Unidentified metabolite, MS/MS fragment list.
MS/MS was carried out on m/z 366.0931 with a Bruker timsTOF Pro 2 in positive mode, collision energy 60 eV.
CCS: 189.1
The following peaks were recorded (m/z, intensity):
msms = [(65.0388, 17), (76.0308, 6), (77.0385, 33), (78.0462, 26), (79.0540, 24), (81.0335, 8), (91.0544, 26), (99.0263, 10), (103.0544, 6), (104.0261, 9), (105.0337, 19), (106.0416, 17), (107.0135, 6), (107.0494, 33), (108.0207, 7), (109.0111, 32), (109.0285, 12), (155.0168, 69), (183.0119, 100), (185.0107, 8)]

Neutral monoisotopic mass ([M+H]+): 366.0931 - 1.0073 = 365.0858 Da
Accurate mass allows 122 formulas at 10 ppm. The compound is C18H20ClNO3S (+1.6 ppm, 9 rings plus double bonds).
My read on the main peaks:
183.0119 C8H7O3S+, loss of C10H14ClN
155.0168 C7H7O2S+, loss of C11H14ClNO
109.0111 C6H5S+, loss of C12H16ClNO3
107.0494 C7H7O+, loss of C11H14ClNO2S
91.0544 C7H7+, loss of C11H14ClNO3S; benzyl/tropylium
78.0462 C6H6+, loss of C12H15ClNO3S
77.0385 C6H5+, loss of C12H16ClNO3S; phenyl
Structural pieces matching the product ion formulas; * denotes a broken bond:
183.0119 *C(=O)c1cccc(S(C)(=O)=O)c1
155.0168 *c1cccc(S(C)(=O)=O)c1
107.0494 *C(=O)c1cccc(*)c1
78.0462 *c1cccc(*)c1
Taken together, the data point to N-(3-chloro-2,6-diethylphenyl)-3-methanesulfonylbenzamide (C18H20ClNO3S; C(=O)(Nc1c(CC)ccc(Cl)c1CC)c1cccc(S(C)(=O)=O)c1).
